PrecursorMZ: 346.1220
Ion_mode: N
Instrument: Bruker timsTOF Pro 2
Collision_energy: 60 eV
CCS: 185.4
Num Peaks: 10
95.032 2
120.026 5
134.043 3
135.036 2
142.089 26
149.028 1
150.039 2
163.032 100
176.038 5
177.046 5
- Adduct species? [M-H]-
- Anyone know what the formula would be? C17H18FN3O4
- Give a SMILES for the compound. O=C(Cn1cnc2ccc(F)cc2c1=O)NC1(C(=O)O)CCCCC1
